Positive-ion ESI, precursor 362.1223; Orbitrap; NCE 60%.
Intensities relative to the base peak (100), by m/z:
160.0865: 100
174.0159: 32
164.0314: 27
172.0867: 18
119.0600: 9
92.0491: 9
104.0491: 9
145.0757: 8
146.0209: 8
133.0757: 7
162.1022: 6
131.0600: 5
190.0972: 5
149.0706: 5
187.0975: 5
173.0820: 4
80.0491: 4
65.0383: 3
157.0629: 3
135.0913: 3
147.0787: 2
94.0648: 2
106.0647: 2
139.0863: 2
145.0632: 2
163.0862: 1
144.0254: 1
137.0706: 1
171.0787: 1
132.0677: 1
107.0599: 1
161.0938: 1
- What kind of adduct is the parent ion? [M+H]+
- Molecular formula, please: C17H14F3N5O
- Structure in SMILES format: Cc1cc2ncc3c(n2n1)CCN(C(=O)c1ccc(C(F)(F)F)nc1)C3
